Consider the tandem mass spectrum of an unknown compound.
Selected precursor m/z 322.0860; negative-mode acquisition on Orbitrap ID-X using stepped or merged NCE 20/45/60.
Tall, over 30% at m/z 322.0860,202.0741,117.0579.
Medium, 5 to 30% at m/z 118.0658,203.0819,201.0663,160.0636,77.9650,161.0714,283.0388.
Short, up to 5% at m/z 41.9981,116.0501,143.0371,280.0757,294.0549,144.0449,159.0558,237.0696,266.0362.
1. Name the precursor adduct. [M-H]-
2. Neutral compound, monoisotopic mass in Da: 323.0940
3. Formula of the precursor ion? C14H16N3O4S-
4. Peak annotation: 203.0819 C11H11N2O2-, 202.0741 C11H10N2O2-, 201.0663 C11H9N2O2-, 161.0714 C9H9N2O-, 160.0636 C9H8N2O-, 118.0658 C8H8N-, 117.0579 C8H7N-, 77.9650 NO2S-
5. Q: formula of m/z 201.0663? C11H9N2O2-
6. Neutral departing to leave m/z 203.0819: C3H5NO2S
7. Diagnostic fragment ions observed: 41.9981 = cyanate
8. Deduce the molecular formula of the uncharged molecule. C14H17N3O4S
9. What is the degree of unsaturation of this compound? 8
10. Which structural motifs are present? imide, aniline nitrogen, sulfonamide, benzene ring
11. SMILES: O=C1CC(c2ccc(NS(=O)(=O)N3CCC3)cc2)CC(=O)N1
